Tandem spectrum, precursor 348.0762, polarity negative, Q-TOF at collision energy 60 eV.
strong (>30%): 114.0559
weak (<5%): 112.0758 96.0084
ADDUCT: [M-H]-
CANDIDATE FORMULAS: C16H16ClN3O4 (+1.6 ppm), C13H18F2N3O2PS (+2.7 ppm), C15H16F4NO2P (-5.7 ppm), C12H12ClN9O2 (+9.2 ppm); 99 CHNOPSFCl formulas within 10 ppm
FORMULA: C16H16ClN3O4
FRAGMENTS: 114.0559 C5H8NO2-
GROUPS: carboxylic acid, amide, benzene ring, pyrrolidine, aryl chloride
SMILES: O=C(O)C1CCCN1C(=O)CCc1nc(-c2ccc(Cl)cc2)no1
NAME: 1-{3-[3-(4-chlorophenyl)-1,2,4-oxadiazol-5-yl]propanoyl}pyrrolidine-2-carboxylic acid
